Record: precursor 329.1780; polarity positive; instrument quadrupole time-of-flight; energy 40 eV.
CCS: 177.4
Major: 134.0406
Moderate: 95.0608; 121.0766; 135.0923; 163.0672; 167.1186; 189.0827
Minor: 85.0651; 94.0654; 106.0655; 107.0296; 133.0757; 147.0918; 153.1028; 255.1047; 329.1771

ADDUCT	[M+H]+
FORMULA	C18H21FN4O
SMILES	COCC1CN(Cc2ccc(F)cc2C#N)CC1c1cnn(C)c1
